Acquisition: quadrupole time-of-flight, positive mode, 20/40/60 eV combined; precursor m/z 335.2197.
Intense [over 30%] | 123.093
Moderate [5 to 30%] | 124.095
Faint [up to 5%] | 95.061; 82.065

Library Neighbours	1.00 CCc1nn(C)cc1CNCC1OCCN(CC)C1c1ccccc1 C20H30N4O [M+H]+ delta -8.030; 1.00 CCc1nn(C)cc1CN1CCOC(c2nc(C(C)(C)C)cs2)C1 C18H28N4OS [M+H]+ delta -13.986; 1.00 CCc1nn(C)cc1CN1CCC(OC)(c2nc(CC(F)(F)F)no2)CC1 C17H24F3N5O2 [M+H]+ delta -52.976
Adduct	[M+H]+
Neutral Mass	334.2117
Candidate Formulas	C21H31FS (-1.9 ppm), C16H26N6O2 (+2.1 ppm), C16H28F6 (+8.7 ppm), C17H31FO5 (-9.4 ppm), C14H25F3N6 (+9.4 ppm); 23 CHNOPSFCl formulas within 10 ppm
Formula	C16H26N6O2
Precursor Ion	C16H27N6O2+
Smiles	c1(CC)nn(C)cc1CN1CC(OC)CC1c1n[nH]c(=O)n1CC
